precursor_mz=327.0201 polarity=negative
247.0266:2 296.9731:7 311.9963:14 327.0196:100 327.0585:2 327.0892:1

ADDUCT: [M-H]-
NEUTRAL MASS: 328.0285
CANDIDATE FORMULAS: C14H5F5N2O2 (+0.8 ppm), C6H16Cl2FN4O4P (+1.1 ppm), C14H14ClO5P (+1.9 ppm), C13H13ClN2O4S (-3.3 ppm), C9H6ClF5N6 (+3.4 ppm); 58 CHNOPSFCl formulas within 5 ppm
FORMULA: C13H13ClN2O4S
PRECURSOR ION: C13H12ClN2O4S-
FRAGMENTS: 311.9963 C12H9ClN2O4S-, 296.9731 C11H6ClN2O4S-
NEUTRAL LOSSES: CH3 (a methyl radical) to 311.9963
GROUPS: methoxy; aniline nitrogen; sulfonamide; benzene ring; pyridine; aryl chloride
NAME: 6-chloro-N-(2,5-dimethoxyphenyl)-3-pyridinesulfonamide
SMILES: COc1ccc(OC)c(NS(=O)(=O)c2ccc(Cl)nc2)c1
INSTRUMENT: Orbitrap ID-X
COLLISION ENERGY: NCE 20%
